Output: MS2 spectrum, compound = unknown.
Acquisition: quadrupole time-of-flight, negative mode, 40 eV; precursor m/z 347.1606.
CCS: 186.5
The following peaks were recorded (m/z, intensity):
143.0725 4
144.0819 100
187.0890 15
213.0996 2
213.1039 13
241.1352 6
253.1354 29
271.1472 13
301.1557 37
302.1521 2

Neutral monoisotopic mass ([M+HCOO]-): 347.1606 - 44.9982 = 302.1624 Da
Mass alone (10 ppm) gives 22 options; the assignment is C17H22N2O3, error -2.1 ppm, RDBE 8.
How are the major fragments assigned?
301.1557 C17H21N2O3-, loss of formic acid from the adduct (CH2O2)
271.1472 C16H19N2O2-, loss of C2H4O3
253.1354 C16H17N2O-, loss of C2H6O4
241.1352 C15H17N2O-, loss of C3H6O4
213.1039 C13H13N2O-, loss of C5H10O4
187.0890 C11H11N2O-, loss of C7H12O4
144.0819 C10H10N-, loss of C8H13NO5
143.0725 C7H11O3-, loss of C11H12N2O2
Product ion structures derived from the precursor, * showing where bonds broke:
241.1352 *C1(*)CC(NC(=O)c2cc3c(C)c(C)ccc3[nH]2)C1
187.0890 *NC(=O)c1cc2c(C)c(C)ccc2[nH]1
144.0819 *c1cc2c(C)c(C)ccc2[nH]1
Which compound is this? N-[3,3-bis(hydroxymethyl)cyclobutyl]-4,5-dimethyl-1H-indole-2-carboxamide, C17H22N2O3, SMILES Cc1ccc2[nH]c(C(=O)NC3CC(CO)(CO)C3)cc2c1C.
